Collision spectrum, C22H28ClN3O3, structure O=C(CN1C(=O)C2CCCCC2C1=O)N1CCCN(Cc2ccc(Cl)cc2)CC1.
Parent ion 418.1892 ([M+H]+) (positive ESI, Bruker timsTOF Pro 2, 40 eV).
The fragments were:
125.016:100 166.087:8 225.116:3 237.125:5 251.140:4 292.167:7 418.191:9
